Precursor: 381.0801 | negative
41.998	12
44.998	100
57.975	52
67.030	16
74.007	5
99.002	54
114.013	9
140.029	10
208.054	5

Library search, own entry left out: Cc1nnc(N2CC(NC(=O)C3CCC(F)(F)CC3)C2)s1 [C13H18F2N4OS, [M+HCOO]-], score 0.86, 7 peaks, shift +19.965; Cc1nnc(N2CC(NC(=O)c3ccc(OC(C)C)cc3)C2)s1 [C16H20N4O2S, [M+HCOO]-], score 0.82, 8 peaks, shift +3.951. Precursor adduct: [M+HCOO]-. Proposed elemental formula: C15H17ClN4OS. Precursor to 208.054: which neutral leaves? C5H7N3O2S. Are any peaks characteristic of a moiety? 41.998 = cyanate. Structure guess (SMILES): Cc1nnc(N2CC(NC(=O)CCc3cccc(Cl)c3)C2)s1. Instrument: Orbitrap ID-X. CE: 60% (normalized).
